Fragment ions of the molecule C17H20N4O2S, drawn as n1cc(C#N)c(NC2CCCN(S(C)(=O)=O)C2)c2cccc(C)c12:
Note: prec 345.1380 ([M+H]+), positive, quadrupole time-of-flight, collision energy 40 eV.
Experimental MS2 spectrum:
84.0808	100
162.0588	74
184.0874	30
108.0118	23
83.0731	9
164.0555	5
82.0652	5
345.1381	4
248.1188	2
Collision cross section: 178.1
